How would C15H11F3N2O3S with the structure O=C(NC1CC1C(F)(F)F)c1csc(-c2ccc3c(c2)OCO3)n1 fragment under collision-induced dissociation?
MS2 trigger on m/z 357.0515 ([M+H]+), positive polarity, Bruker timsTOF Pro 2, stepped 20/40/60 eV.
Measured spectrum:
146.006 4; 146.024 6; 147.032 19; 153.001 30; 160.040 43; 174.001 5 <C9H4NOS+>; 204.012 26; 230.015 4 <C11H6N2O2S+>; 232.007 100 <C11H6NO3S+>; 234.004 6; 337.045 4 <C15H11F2N2O3S+>; 357.052 34 <C15H12F3N2O3S+>
